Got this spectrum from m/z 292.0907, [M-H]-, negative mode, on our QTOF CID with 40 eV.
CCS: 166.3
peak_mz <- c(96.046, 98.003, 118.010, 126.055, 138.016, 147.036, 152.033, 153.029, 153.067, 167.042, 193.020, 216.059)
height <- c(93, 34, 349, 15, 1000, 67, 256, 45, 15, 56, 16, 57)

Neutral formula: C14H13F2N3O2
Substructures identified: amide, lactam, nitrile, benzene ring, aryl fluoride
Proposed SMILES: N#Cc1c(F)cc(CNC(=O)C2CCCC(=O)N2)cc1F
